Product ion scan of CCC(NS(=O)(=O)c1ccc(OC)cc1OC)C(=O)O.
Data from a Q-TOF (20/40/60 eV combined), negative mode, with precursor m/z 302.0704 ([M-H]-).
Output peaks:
# mass;Abundance
302.070;0.76
216.033;0.70
201.022;1.00
187.007;0.02
137.061;0.12
122.036;0.03
122.025;0.14
121.029;0.03
107.050;0.18
92.026;0.06
77.965;0.03
Collision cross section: 177.7
